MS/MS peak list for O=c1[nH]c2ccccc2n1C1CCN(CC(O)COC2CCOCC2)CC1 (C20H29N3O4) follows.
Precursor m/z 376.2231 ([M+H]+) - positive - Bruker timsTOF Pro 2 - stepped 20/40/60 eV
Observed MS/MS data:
376.2245 100 C20H30N3O4+
304.1661 4 C16H22N3O3+
292.1660 8 C15H22N3O3+
274.1553 6 C15H20N3O2+
230.1290 6 C13H16N3O+
201.1025 13 C12H13N2O+
187.0869 12 C11H11N2O+
173.0713 11 C10H9N2O+
158.1180 5 C8H16NO2+
156.1023 4 C8H14NO2+
122.0970 5 C8H12N+
98.0970 7 C6H12N+
CCS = 194.8
